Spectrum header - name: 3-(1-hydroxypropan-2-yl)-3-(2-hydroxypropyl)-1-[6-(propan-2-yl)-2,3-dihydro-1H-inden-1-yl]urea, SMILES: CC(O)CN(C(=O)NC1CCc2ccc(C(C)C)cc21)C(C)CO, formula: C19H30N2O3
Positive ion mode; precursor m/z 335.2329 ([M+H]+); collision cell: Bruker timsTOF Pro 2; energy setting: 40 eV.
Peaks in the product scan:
No.	mass	I
1	160.098	0.039
2	159.118	0.844
3	142.087	0.054
4	134.118	1.000
5	117.071	0.751
6	116.108	0.789
7	115.055	0.044
8	98.097	0.275
CCS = 186.9
